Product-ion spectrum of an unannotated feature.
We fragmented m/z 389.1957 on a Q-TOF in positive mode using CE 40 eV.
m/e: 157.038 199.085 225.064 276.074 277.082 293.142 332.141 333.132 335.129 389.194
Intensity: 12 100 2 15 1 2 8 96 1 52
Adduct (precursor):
[M+Na]+
What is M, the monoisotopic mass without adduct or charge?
366.2056
Which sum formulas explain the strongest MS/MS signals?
333.132 C17H18N4NaO2+; 332.141 C20H18N3O2+; 276.074 C14H11N3NaO2+; 199.085 C10H12N2NaO+; 157.038 C7H6N2NaO+
Peak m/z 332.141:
C20H18N3O2+
Neutral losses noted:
C4H8 (butene) to 333.132
Which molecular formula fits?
C21H26N4O2
Structural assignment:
CC(C)(C)n1nc(C(=O)Nc2ccccc2C(=O)NC2CC2)cc1C1CC1
